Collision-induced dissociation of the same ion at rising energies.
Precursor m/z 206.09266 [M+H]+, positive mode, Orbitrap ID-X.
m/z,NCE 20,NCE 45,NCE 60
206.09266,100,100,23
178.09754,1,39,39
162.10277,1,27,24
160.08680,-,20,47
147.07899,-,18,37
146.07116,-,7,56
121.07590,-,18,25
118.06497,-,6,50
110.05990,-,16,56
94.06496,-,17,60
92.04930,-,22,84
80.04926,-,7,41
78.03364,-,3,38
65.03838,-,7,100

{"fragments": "178.09754 C9H12N3O+, 162.10277 C9H12N3+, 160.08680 C9H10N3+, 147.07899 C8H9N3+, 146.07116 C8H8N3+", "formula": "C10H11N3O2", "smiles": "Cc1cc(C(=O)O)c2c(C)nn(C)c2n1"}
